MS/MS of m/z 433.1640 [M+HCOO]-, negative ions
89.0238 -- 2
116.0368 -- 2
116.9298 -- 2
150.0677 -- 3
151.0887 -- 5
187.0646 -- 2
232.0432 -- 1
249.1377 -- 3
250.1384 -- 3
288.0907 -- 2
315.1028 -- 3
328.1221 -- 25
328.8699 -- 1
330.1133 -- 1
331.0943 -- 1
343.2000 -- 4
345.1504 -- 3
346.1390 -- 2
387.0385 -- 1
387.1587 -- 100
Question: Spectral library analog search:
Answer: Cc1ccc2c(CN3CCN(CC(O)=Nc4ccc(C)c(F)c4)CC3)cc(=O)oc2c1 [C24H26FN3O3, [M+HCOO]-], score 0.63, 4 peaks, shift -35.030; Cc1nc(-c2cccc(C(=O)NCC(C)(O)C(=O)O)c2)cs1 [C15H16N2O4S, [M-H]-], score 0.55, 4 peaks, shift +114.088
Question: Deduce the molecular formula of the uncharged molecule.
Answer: C20H25ClN4O2
Question: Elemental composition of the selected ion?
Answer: C21H26ClN4O4-
Question: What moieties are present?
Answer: amide, benzene ring, pyrazole, aryl chloride
Question: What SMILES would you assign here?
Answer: CC(=O)NCC1CCn2ncc(C(=O)N(C)C(C)c3cccc(Cl)c3)c2C1
Question: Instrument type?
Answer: Bruker timsTOF Pro 2
Question: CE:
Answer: stepped 20/40/60 eV
Question: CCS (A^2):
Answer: 203.7
